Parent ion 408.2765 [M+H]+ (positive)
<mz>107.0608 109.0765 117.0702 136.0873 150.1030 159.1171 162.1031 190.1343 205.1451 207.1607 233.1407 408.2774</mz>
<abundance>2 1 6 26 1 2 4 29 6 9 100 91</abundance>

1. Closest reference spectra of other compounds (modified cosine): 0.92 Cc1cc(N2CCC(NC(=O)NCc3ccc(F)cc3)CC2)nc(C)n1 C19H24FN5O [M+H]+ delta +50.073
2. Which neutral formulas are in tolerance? C21H42FNOS2 (+0.1 ppm), C24H33N5O (+1.8 ppm), C16H34F5N5O (+2.1 ppm), C16H37N7O3S (+3.4 ppm), C16H34FN7O4 (+8.8 ppm); 26 CHNOPSFCl formulas within 10 ppm
3. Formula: C24H33N5O
4. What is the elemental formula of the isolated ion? C24H34N5O+
5. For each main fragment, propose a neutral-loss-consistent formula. 233.1407 C12H17N4O+, 207.1607 C11H19N4+, 205.1451 C11H17N4+, 190.1343 C11H16N3+, 162.1031 C9H12N3+, 136.0873 C7H10N3+, 117.0702 C9H9+
6. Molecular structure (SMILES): Cc1cc(N2CCC(NC(=O)NCC3(C)CCCc4ccccc43)CC2)nc(C)n1
7. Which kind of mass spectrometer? Bruker timsTOF Pro 2
8. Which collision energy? stepped 20/40/60 eV
9. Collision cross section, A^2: 210.7
